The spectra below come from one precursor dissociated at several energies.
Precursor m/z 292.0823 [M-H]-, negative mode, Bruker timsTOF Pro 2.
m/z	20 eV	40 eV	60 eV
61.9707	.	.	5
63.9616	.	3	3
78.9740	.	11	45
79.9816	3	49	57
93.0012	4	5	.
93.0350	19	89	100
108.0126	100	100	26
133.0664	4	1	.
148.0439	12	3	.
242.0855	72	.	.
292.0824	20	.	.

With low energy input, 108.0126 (C2H6NO2S-) is the prominent product ion; with high energy input, 93.0350 (C6H5O-) is.
- Give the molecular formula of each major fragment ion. 242.0855 C11H16NO3S-; 148.0439 C5H10NO2S-; 108.0126 C2H6NO2S-; 93.0350 C6H5O-; 79.9816 H2NO2S-; 78.9740 HNO2S-
- MolecularFormula: C12H17F2NO3S
- Common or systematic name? N-{1-[2-(difluoromethoxy)phenyl]propyl}ethane-1-sulfonamide
- Predicted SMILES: CCC(NS(=O)(=O)CC)c1ccccc1OC(F)F
